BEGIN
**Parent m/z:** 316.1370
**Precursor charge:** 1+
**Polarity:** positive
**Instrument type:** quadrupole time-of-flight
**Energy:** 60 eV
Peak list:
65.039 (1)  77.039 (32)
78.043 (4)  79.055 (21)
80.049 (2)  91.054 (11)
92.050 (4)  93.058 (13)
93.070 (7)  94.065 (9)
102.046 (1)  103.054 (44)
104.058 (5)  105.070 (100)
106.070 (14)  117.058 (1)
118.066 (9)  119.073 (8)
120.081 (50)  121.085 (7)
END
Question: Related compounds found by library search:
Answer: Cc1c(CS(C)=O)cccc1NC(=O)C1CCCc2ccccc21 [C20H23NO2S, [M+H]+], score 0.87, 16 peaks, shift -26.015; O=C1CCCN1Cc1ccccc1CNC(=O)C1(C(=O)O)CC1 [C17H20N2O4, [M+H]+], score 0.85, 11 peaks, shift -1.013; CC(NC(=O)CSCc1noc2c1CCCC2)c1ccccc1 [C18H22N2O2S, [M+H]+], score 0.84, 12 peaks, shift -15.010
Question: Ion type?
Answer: [M+H]+
Question: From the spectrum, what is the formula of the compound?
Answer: C18H21NO2S
Question: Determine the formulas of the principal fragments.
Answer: 120.081 C8H10N+; 105.070 C8H9+; 103.054 C8H7+; 79.055 C6H7+; 77.039 C6H5+
Question: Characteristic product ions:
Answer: 91.054 = benzyl/tropylium; 77.039 = phenyl
Question: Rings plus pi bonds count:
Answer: 9
Question: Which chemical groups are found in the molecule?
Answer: amide; benzene ring
Question: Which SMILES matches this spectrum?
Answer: c1cc(CC(=O)Nc2cccc(CS(C)=O)c2C)ccc1C
